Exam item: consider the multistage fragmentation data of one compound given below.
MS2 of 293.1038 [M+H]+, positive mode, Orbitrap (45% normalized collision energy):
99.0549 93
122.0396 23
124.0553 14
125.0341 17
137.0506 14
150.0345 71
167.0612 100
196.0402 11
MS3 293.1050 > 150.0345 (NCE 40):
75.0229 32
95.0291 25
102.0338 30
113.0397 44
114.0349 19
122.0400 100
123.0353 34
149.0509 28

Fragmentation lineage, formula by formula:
C13H14FN4O3+ -(C5H9N3O2)-> C8H5FNO+
formula: C13H13FN4O3
smiles: Cc1cc(NC(=O)CNc2ccc(F)c(C(N)=O)c2)no1
